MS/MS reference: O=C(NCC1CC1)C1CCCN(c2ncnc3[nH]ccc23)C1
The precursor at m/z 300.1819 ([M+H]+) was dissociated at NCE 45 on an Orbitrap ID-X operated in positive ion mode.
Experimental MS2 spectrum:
strong (>30%): 136.0504 201.1134 229.1084
medium (5-30%): 55.0541 67.0541 94.0650 112.0755 147.0664 166.1226 173.0821 211.0979 300.1820
weak (<5%): 42.0338 53.0385 95.0490 135.0665 161.0821 228.1245 282.1715
